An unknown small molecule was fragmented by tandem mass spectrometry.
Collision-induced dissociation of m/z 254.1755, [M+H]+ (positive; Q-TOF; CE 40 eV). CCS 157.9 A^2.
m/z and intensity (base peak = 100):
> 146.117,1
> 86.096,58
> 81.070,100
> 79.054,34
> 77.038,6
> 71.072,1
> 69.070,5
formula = C14H23NO3
smiles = COC(=O)C(NC(=O)C1CC=CCC1)C(C)(C)C
